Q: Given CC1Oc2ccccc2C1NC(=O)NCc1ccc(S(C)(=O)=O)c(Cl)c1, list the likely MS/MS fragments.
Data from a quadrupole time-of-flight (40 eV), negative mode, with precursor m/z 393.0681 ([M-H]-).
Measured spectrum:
strong (>30%): 93.0353 [C6H5O-] 148.0760 [C9H10NO-]
medium (5-30%): 118.0308 [C7H4NO-] 118.0647 [C8H8N-] 199.9606 244.0185
weak (<5%): 202.9921 228.9948 243.0000 [C9H8ClN2O2S-]
